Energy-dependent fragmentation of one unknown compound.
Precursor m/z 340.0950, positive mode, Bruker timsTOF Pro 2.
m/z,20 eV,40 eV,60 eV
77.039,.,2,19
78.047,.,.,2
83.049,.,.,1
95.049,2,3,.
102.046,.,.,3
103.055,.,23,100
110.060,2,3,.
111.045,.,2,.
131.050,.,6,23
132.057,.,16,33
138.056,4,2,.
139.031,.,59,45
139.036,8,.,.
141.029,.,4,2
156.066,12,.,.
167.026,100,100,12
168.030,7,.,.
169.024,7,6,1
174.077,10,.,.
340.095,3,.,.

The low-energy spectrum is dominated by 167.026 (C9H8ClO+), the high-energy spectrum by 103.055 (C8H7+).
{"adduct": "[M+H]+", "formula": "C16H18ClNO5", "name": "(3R,4S,5R)-N-(8-chloro-3,4-dihydro-2H-1-benzopyran-4-yl)-3,4,5-trihydroxycyclohex-1-ene-1-carboxamide", "smiles": "O=C(NC1CCOc2c(Cl)cccc21)C1=CC(O)C(O)C(O)C1"}
